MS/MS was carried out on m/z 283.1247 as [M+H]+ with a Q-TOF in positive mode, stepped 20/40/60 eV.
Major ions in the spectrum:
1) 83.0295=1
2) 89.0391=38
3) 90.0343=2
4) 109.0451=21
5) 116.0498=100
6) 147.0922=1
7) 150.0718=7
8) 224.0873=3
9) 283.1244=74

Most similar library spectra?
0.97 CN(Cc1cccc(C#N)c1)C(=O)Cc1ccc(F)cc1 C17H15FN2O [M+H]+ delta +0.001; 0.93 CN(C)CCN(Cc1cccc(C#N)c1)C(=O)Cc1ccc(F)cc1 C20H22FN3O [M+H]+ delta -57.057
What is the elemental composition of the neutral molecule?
C17H15FN2O
Note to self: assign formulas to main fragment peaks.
116.0498 C8H6N+, 109.0451 C7H6F+, 89.0391 C7H5+
Resolved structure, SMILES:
CN(Cc1cccc(C#N)c1)C(=O)Cc1ccccc1F
What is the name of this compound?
N-[(3-cyanophenyl)methyl]-2-(2-fluorophenyl)-N-methylacetamide
